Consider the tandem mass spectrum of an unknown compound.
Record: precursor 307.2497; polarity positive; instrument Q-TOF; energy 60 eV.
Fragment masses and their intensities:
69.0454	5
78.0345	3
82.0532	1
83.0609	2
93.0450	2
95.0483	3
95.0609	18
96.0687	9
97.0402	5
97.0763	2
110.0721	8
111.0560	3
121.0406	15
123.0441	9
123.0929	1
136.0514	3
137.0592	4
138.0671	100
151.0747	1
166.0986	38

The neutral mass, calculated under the [M+H]+ assumption, is 307.2497 - 1.0073 = 306.2424 Da.
Mass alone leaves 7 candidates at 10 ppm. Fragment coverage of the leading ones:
C17H30N4O +1.5 ppm, 95%
C14H31FN4O2 -2.2 ppm, 0%
C15H35N2O2P -3.9 ppm, 0%
C16H34O5 +5.9 ppm, 0%
C10H27FN10 +6.5 ppm, 8%
Anyone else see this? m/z 138.0671 fits C6H8N3O+ from C17H30N4O but nothing from C10H27FN10.
Fragment-based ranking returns C17H30N4O; error = +1.5 ppm, RDBE = 5.
MS2 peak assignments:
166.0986 C8H12N3O+, loss of C9H19N
138.0671 C6H8N3O+, loss of C11H23N
121.0406 C6H5N2O+, loss of C11H26N2
96.0687 C5H8N2+, loss of C12H23N2O
95.0609 C5H7N2+, loss of C12H24N2O
Assign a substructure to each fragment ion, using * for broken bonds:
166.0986 *C(=O)Nc1c(C)nn(CC)c1C
138.0671 *C(=O)Nc1c(C)nn(*)c1C
96.0687 *c1c(C)nn(*)c1C
95.0609 *c1c(C)nn(*)c1C
The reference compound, CCC1CCC(N(C)C(=O)Nc2c(C)nn(CC)c2C)CC1, has the formula C17H30N4O.
